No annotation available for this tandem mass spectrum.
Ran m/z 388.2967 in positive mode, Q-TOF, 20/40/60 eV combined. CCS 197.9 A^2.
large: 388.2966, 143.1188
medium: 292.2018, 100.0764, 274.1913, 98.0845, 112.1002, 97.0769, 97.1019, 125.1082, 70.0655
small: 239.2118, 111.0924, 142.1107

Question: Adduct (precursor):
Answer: [M+H]+
Question: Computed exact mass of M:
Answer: 387.2886
Question: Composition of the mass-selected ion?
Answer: C23H38N3O2+
Question: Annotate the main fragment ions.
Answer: 292.2018 C16H26N3O2+, 143.1188 C7H15N2O+, 100.0764 C5H10NO+
Question: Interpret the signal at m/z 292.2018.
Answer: C16H26N3O2+
Question: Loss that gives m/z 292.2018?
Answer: C7H12
Question: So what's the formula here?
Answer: C23H37N3O2
Question: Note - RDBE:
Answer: 7
Question: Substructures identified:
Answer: amide, tertiary amine, benzene ring, piperazine
Question: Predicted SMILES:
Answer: CCc1ccccc1NC(=O)CN1CCN(CCOC2CCCCC2C)CC1
Question: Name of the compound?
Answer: N-(2-ethylphenyl)-2-(4-{2-[(2-methylcyclohexyl)oxy]ethyl}piperazin-1-yl)acetamide
